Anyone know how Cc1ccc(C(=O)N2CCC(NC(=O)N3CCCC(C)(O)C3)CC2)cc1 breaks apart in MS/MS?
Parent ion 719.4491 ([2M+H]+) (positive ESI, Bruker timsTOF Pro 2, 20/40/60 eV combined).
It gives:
strong (>30%): 360.229 [C20H30N3O3+] 116.108 [C6H14NO+] 98.097 [C6H12N+]
medium (5-30%): 245.128 [C14H17N2O2+] 119.049 [C8H7O+]
weak (<5%): 142.087 [C7H12NO2+] 219.150 [C13H19N2O+] 342.219 [C20H28N3O2+]
